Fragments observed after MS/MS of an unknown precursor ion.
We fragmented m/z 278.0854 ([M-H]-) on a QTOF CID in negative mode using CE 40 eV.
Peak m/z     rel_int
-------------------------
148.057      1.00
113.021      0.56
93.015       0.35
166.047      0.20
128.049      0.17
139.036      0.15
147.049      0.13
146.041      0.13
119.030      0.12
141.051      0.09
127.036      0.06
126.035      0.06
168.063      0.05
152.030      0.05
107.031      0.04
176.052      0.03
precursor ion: C12H10F2N5O-
fragments: 166.047 C9H6F2N-, 148.057 C9H7FN-, 146.041 C9H5FN-, 139.036 C8H5F2-, 128.049 C9H6N-, 119.030 C8H4F-, 113.021 C6H3F2-, 93.015 C6H2F-
formula: C12H11F2N5O
rdbe: 9
smiles: O=C(Cn1cnnn1)N1CCc2c(F)ccc(F)c2C1
name: 1-(5,8-difluoro-1,2,3,4-tetrahydroisoquinolin-2-yl)-2-(1H-1,2,3,4-tetrazol-1-yl)ethan-1-one
